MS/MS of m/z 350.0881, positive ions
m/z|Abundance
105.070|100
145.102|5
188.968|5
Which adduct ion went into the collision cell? [M+H]+
Which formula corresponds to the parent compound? C17H19NO3S2
The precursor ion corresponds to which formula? C17H20NO3S2+
Which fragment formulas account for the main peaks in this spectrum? 188.968 C6H5O3S2+; 145.102 C11H13+; 105.070 C8H9+
Substructures: amide, sulfone, benzene ring, thiophene
So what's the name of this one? N-cyclopropyl-3-methanesulfonyl-N-[(3-methylphenyl)methyl]thiophene-2-carboxamide
Putative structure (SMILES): Cc1cccc(CN(C(=O)c2sccc2S(C)(=O)=O)C2CC2)c1
Instrument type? Bruker timsTOF Pro 2
Collision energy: 20 eV
Collision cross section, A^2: 176.8
